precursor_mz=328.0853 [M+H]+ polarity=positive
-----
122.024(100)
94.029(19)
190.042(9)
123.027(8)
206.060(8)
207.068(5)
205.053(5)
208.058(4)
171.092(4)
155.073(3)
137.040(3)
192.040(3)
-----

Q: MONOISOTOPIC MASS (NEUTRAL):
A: 327.0775
Q: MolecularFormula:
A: C17H14ClN3O2
Q: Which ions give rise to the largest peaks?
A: 190.042 C11H9ClN+, 122.024 C6H4NO2+, 94.029 C5H4NO+
Q: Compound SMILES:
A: O=C(c1cccnc1O)N1CCn2c(cc3ccc(Cl)cc32)C1
Q: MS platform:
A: Bruker timsTOF Pro 2
Q: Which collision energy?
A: 40 eV
Q: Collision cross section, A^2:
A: 172.7
